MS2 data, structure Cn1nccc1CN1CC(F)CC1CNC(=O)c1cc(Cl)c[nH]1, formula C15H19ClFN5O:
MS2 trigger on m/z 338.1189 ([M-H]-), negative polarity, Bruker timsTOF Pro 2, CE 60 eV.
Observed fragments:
Tall (30-100%): 98.989 [C4H2ClN-], 99.997
Medium (5-30%): 126.982
